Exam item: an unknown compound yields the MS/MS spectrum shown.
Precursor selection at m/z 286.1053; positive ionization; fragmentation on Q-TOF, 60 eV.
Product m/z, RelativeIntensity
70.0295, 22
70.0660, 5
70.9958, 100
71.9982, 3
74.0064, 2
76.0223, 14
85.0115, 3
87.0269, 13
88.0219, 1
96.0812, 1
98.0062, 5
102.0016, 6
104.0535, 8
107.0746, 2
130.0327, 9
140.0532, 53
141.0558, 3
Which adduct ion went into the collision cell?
[M+H]+
So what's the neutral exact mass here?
285.0970
Precursor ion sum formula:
C12H20N3OS2+
Identify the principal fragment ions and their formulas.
140.0532 C7H10NS+, 87.0269 C4H7S+, 76.0223 C2H6NS+, 70.9958 C3H3S+, 70.0295 C3H4NO+
Ion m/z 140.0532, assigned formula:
C7H10NS+
From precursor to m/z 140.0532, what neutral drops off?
C5H10N2OS
Identify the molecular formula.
C12H19N3OS2
What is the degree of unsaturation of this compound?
5
Which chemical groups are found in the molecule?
urea, thioether, thiazole
Structure, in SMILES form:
CC(C)c1nc(CNC(=O)N2CCSCC2)cs1
Compound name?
N-{[2-(propan-2-yl)-1,3-thiazol-4-yl]methyl}thiomorpholine-4-carboxamide
